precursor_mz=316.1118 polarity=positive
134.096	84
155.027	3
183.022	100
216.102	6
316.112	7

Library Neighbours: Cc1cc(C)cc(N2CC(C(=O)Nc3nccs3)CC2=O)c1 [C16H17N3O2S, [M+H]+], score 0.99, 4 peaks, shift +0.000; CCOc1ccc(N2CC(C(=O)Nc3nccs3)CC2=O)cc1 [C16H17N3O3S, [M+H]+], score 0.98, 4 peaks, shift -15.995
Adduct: [M+H]+
Formula: C16H17N3O2S
Fragments: 216.102 C13H14NO2+; 183.022 C7H7N2O2S+; 134.096 C9H12N+
Groups: amide, lactam, benzene ring, thiazole
Smiles: Cc1ccc(N2CC(C(=O)Nc3nccs3)CC2=O)c(C)c1
Instrument: Orbitrap ID-X
Collision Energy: NCE 20%
